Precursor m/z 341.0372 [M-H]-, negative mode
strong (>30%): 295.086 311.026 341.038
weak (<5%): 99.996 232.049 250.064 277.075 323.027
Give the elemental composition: C14H15ClN2O4S
Does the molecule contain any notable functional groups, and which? amide, sulfone, alcohol, benzene ring, aryl chloride
Please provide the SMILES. O=C(NCc1ccc(S(=O)(=O)CCO)cc1)c1cc(Cl)c[nH]1
MS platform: Bruker timsTOF Pro 2
Energy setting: 20 eV
CCS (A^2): 178.9
